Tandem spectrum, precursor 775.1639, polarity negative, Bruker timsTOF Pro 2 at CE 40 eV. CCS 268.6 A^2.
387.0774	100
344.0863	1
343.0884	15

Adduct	[2M-H]-
Formula	C16H21ClN2O5S
Fragments	343.0884 C15H20ClN2O3S-
Smiles	Cc1c(Cl)cc(C(=O)O)cc1S(=O)(=O)N1CCCC(CC(N)=O)CC1
